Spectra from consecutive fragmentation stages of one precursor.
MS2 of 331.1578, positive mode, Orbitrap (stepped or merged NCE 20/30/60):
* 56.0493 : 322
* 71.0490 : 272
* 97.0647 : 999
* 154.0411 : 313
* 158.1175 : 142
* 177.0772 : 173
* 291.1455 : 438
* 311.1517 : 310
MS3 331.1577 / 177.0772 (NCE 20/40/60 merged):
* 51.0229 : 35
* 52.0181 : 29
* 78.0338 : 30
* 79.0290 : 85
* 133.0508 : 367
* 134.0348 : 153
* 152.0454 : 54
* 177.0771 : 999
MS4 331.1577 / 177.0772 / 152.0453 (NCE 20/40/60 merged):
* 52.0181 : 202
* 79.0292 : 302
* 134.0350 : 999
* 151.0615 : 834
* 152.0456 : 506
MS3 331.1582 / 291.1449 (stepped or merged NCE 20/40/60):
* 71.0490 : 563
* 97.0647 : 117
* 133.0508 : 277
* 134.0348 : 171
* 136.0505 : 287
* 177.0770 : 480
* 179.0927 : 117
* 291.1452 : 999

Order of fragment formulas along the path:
C14H21F2N4O3+, minus C6H12F2O2 gives C8H9N4O+
C14H21F2N4O3+, minus F2H2 gives C14H19N4O3+
Which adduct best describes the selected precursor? [M+H]+. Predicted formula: C14H20F2N4O3. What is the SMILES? Cn1ncc(NC(=O)N2CCOC(C3CCCO3)C2)c1C(F)F.
